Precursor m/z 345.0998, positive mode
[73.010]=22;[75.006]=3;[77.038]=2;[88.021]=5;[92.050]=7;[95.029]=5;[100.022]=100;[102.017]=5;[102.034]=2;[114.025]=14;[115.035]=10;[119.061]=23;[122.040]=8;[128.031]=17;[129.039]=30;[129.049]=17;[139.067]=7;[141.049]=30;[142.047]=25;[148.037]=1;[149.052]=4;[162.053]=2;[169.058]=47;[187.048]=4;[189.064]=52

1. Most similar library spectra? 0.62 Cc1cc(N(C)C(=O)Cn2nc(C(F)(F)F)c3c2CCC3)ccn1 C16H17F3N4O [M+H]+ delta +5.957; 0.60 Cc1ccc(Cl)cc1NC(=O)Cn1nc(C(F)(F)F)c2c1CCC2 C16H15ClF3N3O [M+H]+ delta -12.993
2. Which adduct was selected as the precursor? [M+H]+
3. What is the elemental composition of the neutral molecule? C14H15F3N4OS
4. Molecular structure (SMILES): Cc1csc(N(C)C(=O)Cn2nc(C(F)(F)F)c3c2CCC3)n1
5. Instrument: Bruker timsTOF Pro 2
6. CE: 60 eV
7. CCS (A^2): 169.8
